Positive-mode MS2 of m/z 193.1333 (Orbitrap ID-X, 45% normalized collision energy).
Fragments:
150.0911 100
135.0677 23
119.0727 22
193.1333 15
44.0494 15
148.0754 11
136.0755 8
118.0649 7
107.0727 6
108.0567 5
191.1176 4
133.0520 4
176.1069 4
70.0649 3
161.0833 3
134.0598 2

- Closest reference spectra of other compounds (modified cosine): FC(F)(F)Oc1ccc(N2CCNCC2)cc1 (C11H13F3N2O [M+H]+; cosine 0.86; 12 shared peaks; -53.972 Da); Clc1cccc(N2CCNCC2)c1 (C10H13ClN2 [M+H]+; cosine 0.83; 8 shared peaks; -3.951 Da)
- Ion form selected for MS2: [M+H]+
- What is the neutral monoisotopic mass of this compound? 192.1263
- Formulas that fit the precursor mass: C11H16N2O (-1.2 ppm)
- Suggest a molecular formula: C11H16N2O
- Major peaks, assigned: 150.0911 C9H12NO+; 135.0677 C8H9NO+; 119.0727 C8H9N+
- Loss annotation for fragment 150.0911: C2H5N
- Name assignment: 1-(3-Methoxyphenyl)piperazine
- Deduced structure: COc1cccc(N2CCNCC2)c1
